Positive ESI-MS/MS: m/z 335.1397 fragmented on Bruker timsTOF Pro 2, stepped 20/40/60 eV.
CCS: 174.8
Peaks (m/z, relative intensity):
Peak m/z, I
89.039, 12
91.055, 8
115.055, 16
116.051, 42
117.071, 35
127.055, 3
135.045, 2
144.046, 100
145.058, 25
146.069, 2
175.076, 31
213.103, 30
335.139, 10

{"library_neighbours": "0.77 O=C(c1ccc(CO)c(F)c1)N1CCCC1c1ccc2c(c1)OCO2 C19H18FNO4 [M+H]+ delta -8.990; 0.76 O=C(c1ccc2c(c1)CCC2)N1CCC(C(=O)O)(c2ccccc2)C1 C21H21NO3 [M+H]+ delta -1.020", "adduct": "[M+H]+", "formula": "C20H18N2O3", "fragments": "144.046 C9H6NO+, 117.071 C9H9+, 116.051 C8H6N+", "smiles": "N#CCc1cccc(C(=O)N2CCCC2c2ccc3c(c2)OCO3)c1"}
